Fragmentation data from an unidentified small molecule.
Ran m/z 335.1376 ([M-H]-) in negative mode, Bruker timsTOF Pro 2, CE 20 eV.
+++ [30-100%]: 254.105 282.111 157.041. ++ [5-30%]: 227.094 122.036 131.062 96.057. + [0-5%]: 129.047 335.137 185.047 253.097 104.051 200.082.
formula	C16H16N8O
smiles	Cc1cc(NC(=O)Cc2ccc(-n3cnnn3)cc2)n(CCC#N)n1
